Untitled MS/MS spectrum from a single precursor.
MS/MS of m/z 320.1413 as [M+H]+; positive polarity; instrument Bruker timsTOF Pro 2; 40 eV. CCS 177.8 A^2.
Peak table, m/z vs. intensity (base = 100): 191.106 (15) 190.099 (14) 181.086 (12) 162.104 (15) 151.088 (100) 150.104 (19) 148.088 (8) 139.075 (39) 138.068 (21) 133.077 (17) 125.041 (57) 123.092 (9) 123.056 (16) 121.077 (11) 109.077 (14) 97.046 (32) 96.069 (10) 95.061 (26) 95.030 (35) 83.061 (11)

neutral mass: 319.1332
precursor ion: C16H19FN3O3+
formula: C16H18FN3O3
groups: amide; benzene ring; pyrazole; aryl fluoride
smiles: Cn1nccc1C1OCCC1NC(=O)COc1ccc(F)cc1
